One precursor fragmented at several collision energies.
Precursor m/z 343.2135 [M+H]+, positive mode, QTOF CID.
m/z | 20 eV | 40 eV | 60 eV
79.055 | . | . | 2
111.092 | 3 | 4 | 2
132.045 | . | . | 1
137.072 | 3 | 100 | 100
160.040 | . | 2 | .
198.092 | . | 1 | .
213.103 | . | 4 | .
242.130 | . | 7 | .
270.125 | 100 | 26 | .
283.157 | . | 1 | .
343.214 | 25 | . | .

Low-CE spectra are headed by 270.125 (C15H16N3O2+); high-CE spectra are headed by 137.072 (C7H9N2O+).
{"fragments": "270.125 C15H16N3O2+, 137.072 C7H9N2O+", "formula": "C19H26N4O2", "smiles": "C(=O)(c1cc(NC(=O)c2c(C)nn(C)c2C)ccc1C)N(C)C(C)C", "name": "1,3,5-trimethyl-N-{4-methyl-3-[methyl(propan-2-yl)carbamoyl]phenyl}-1H-pyrazole-4-carboxamide"}
